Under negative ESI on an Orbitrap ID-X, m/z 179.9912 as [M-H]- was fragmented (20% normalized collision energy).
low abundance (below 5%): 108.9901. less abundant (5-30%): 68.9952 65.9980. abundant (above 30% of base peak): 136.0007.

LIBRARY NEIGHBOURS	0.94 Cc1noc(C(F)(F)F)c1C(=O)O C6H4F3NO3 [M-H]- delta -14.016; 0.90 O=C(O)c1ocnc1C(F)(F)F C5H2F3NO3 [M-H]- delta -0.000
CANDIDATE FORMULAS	C5H2F3NO3 (-1.1 ppm)
FORMULA	C5H2F3NO3
SMILES	O=C(O)c1coc(C(F)(F)F)n1
